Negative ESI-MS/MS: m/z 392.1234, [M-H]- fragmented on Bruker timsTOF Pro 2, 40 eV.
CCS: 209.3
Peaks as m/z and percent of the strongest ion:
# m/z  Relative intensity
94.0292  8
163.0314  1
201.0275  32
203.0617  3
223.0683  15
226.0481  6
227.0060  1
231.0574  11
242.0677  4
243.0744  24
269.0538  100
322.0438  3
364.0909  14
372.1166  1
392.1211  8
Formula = C19H18F3N3O3
Smiles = C1(C(=O)Nc2ccc(NC(=O)c3cccnc3OCC)c(C(F)(F)F)c2)CC1
Name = N-[4-cyclopropaneamido-2-(trifluoromethyl)phenyl]-2-ethoxypyridine-3-carboxamide
